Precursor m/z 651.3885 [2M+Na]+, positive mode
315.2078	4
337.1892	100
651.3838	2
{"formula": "C19H26N2O2", "groups": "amide; lactam; benzene ring", "smiles": "CC(C)c1ccc2c(c1)CCCN2C(=O)CC1CCCC(=O)N1", "instrument": "Bruker timsTOF Pro 2", "collision_energy": "20/40/60 eV combined", "ccs": "275.1"}
